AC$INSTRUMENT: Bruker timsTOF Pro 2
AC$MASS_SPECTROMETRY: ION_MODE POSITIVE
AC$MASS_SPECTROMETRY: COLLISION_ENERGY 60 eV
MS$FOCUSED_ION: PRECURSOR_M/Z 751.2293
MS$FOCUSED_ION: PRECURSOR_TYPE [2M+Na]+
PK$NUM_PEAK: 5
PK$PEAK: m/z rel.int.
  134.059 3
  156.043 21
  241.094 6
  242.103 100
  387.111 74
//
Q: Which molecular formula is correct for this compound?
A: C16H20N4O4S
Q: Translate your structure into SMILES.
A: CCCNC(=O)C1CN(S(=O)(=O)c2cnn(C)c2)c2ccccc2O1
